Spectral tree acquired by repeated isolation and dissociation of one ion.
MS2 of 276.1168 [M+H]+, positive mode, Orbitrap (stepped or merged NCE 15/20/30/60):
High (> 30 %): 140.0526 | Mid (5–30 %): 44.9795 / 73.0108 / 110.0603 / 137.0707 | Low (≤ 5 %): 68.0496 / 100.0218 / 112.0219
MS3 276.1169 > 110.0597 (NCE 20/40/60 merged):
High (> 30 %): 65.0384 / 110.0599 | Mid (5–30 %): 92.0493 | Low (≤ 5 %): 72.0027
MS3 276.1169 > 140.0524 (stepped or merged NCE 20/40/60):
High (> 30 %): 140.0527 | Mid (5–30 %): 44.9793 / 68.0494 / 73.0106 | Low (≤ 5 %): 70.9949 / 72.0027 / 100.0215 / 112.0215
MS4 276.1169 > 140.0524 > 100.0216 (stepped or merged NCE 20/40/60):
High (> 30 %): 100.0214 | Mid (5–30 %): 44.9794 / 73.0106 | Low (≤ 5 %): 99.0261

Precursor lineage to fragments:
C14H18N3OS+ -(C7H8N2O)-> C7H10NS+ -(C3H4)-> C4H6NS+
{"formula": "C14H17N3OS", "smiles": "Cc1cccc(C(=O)NC(C)(C)c2nc(C)cs2)n1"}
